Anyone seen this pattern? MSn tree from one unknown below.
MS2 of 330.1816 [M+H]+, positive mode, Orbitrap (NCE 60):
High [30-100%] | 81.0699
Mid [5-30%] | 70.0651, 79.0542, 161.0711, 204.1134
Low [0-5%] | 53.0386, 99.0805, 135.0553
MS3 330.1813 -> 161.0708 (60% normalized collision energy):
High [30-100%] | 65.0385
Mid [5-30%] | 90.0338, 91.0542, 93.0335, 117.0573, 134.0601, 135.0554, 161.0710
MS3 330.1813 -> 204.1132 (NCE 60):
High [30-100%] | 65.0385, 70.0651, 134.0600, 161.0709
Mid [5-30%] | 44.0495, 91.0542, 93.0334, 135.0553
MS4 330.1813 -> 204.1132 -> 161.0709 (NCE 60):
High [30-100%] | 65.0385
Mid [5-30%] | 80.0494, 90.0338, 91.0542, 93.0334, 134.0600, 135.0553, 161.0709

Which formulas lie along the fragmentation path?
C18H24N3O3+ -(C9H15NO2)-> C9H9N2O+
C18H24N3O3+ -(C7H10O2)-> C11H14N3O+ -(C2H5N)-> C9H9N2O+
Q: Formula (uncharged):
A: C18H23N3O3
Q: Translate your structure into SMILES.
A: CC1(C)CCC(C(=O)N2CCN(c3nc4ccccc4o3)CC2)O1
